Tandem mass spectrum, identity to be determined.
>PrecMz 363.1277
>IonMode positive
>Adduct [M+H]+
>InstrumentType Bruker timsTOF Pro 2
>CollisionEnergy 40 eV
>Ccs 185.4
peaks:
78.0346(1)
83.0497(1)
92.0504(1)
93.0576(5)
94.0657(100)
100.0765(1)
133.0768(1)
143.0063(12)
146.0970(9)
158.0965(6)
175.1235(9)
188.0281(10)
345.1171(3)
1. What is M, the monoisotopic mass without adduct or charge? 362.1197
2. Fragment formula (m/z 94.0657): C6H8N+
3. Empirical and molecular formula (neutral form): C19H20ClFN2O2
4. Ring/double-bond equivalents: 10
5. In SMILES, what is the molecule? C(=O)(Cc1ccc(F)cc1Cl)N1CCC(O)(Cc2ccncc2)CC1
